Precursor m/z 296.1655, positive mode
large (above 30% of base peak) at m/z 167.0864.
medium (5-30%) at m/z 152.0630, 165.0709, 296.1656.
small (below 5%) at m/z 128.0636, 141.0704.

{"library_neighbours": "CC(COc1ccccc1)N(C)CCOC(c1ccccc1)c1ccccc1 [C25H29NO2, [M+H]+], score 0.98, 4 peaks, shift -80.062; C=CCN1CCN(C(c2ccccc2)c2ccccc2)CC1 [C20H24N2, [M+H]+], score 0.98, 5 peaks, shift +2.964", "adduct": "[M+H]+", "neutral_mass": "295.1572", "candidate_formulas": "C19H21NO2 (+3.4 ppm), C11H25N3O4S (+5.6 ppm), C16H25NO2S (-8.1 ppm), C14H19F2N5 (-8.9 ppm); 17 CHNOPSFCl formulas within 10 ppm", "formula": "C19H21NO2", "groups": "carboxylic acid; tertiary amine; benzene ring; piperidine", "smiles": "O=C(O)C1CCCN(Cc2ccc(-c3ccccc3)cc2)C1", "instrument": "Bruker timsTOF Pro 2", "collision_energy": "20/40/60 eV combined", "ccs": "178.6"}
